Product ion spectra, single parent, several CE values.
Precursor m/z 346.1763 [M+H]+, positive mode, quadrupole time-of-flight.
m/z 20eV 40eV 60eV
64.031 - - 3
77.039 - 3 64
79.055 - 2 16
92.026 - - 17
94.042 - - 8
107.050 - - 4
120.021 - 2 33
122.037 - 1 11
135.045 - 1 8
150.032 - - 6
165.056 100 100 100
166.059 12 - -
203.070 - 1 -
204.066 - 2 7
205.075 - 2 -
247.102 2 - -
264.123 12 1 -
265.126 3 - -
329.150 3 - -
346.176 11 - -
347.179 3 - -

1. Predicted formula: C18H23N3O4
2. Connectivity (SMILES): COc1cc(CNC2CCCOC2c2cnn(C)c2)cc2c1OCO2
